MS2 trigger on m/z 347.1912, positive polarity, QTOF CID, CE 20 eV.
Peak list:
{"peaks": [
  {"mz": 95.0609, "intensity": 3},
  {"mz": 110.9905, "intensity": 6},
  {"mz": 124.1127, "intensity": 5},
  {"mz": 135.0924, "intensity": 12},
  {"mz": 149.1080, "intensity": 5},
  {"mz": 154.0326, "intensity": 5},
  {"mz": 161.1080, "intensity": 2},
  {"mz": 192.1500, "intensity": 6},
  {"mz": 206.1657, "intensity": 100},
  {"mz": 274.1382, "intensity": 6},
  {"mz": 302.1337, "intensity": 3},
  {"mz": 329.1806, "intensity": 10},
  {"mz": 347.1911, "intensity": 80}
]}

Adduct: [M+H]+
Fragments: 329.1806 C18H25N4S+, 274.1382 C15H20N3S+, 206.1657 C12H20N3+, 192.1500 C11H18N3+, 135.0924 C8H11N2+
Formula: C18H26N4OS
Groups: amide, tertiary amine, piperidine, thiophene, pyrazole
Smiles: CCN1CCCC(CN(C)C(=O)c2cccs2)C1c1cnn(C)c1
